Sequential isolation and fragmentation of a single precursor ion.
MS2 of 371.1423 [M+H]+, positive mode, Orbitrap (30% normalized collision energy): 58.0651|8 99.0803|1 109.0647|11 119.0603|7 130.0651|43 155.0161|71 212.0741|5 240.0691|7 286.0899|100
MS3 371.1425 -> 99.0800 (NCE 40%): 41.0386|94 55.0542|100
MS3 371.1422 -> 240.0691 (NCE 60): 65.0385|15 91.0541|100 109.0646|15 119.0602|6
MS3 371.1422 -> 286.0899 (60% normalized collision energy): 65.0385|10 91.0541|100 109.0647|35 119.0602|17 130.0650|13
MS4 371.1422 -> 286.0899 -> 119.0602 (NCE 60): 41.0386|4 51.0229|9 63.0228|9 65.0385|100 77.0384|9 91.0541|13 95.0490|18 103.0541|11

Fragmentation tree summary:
C20H23N2O3S+ -(C9H9N)-> C11H14NO3S+
C20H23N2O3S+ -(C4H7NO)-> C16H16NO2S+
{"formula": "C20H22N2O3S", "smiles": "Cc1ccc(S(=O)(=O)N2Cc3ccccc3CC2C(=O)N2CCC2)cc1"}
